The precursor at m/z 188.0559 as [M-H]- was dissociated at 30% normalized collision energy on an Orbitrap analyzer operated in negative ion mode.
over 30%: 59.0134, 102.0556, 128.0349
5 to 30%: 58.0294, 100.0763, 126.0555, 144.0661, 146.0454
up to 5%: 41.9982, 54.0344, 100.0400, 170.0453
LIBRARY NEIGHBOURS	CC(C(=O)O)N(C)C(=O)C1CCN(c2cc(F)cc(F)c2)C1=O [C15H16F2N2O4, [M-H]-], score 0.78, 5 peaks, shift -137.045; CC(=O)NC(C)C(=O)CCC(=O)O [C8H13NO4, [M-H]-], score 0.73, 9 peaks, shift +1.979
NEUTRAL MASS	189.0637
FORMULA	C7H11NO5
NEUTRAL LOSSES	C2H4O2 (acetic acid) to 128.0349, C5H7NO3 (pyroglutamic acid) to 59.0134
CLASS	Carboxylic acids and derivatives / Amino acids, peptides, and analogues
NP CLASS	Amino acids and Peptides / Small peptides
GROUPS	carboxylic acid; amide
SMILES	C(=O)(O)CCC(NC(C)=O)C(=O)O
NAME	N-Acetyl-L-glutamic acid
